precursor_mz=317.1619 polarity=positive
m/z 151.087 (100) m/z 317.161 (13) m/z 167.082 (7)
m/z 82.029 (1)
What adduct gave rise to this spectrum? [M+H]+. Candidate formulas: C16H20N4O3 (+3.4 ppm), C10H22F2N4O5 (-3.8 ppm), C14H22F2N4S (+4.1 ppm), C8H25ClN8OS (-4.5 ppm), C11H20F4N4O2 (+7.5 ppm); 35 CHNOPSFCl formulas within 10 ppm. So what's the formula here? C16H20N4O3. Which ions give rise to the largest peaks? 167.082 C8H11N2O2+, 151.087 C8H11N2O+. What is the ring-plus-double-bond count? 9. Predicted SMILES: CC(=O)NCc1cc(OC2CCN(Cc3cocn3)C2)ccn1. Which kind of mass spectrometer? Bruker timsTOF Pro 2. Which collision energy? 20 eV. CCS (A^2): 172.2.
